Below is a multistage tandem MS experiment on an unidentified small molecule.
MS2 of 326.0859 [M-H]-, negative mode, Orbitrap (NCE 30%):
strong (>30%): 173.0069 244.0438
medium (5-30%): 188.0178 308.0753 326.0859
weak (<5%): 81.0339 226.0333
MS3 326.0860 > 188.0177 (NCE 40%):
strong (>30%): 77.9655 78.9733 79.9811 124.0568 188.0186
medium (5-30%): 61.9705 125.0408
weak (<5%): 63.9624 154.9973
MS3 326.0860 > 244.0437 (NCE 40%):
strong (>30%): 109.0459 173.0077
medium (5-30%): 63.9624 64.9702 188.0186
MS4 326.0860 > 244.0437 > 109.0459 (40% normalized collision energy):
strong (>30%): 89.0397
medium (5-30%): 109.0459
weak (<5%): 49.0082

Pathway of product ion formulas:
C15H17FNO4S- -(C5H11FO3)-> C10H6NOS-
C15H17FNO4S- -(C2H7FO2)-> C13H10NO2S-
{"formula": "C15H18FNO4S", "smiles": "Cc1cc(F)ccc1S(=O)(=O)NCC(C)(O)Cc1ccco1"}
